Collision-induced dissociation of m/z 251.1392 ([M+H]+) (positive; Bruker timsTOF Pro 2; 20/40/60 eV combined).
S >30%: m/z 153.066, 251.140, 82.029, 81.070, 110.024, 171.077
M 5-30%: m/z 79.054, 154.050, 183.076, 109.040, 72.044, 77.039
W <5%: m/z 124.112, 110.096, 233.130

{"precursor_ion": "C13H19N2O3+", "fragments": "171.077 C7H11N2O3+, 153.066 C7H9N2O2+, 110.024 C5H4NO2+, 82.029 C4H4NO+, 81.070 C6H9+", "formula": "C13H18N2O3", "rdbe": "6", "smiles": "Cc1cc(C(=O)N2CCOC3CCCCC32)on1", "name": "4-(3-methyl-1,2-oxazole-5-carbonyl)-octahydro-2H-1,4-benzoxazine"}
